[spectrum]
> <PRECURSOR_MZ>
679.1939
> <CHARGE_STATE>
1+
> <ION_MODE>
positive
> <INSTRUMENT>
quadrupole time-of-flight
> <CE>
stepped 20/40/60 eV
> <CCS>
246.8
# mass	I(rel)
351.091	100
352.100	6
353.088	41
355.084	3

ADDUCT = [2M+Na]+
FORMULA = C15H21ClN2O2S
